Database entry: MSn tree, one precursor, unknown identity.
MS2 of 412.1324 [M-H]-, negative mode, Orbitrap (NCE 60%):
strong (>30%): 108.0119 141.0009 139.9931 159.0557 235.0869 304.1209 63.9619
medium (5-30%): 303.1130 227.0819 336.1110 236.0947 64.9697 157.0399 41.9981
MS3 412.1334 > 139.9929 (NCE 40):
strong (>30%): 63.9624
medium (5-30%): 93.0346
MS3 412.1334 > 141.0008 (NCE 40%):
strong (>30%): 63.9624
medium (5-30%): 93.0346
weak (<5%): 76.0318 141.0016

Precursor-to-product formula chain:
C21H22N3O4S- -(C15H17N3O2)-> C6H5O2S-
Assigned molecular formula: C21H23N3O4S. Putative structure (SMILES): C(=O)(C1CC1)N1CCc2ccc(NC(=O)c3ccc(S(=O)(=O)N(C)C)cc3)cc21.
